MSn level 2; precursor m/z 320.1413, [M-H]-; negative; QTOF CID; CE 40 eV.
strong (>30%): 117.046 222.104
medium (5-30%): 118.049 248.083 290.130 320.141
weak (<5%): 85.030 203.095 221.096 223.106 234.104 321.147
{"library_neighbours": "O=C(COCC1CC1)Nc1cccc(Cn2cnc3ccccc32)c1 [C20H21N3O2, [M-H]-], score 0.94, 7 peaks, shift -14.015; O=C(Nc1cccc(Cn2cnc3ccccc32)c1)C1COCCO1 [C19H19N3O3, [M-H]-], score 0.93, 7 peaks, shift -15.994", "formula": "C19H19N3O2", "neutral_losses": "CH2O (formaldehyde) to 290.130", "rdbe": "12", "smiles": "O=C(Nc1cccc(Cn2cnc3ccccc32)c1)C1CCOC1"}
